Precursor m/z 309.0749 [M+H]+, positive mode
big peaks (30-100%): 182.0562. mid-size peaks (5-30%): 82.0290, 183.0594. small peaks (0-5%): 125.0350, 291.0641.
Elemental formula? C13H13ClN4O3
Which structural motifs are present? amide, benzene ring, pyrimidine, aryl chloride
Structural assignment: Cn1c(N)c(C(=O)Nc2cccc(Cl)c2)c(=O)n(C)c1=O
Instrument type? Bruker timsTOF Pro 2
CE: stepped 20/40/60 eV
Collision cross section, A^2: 230.7
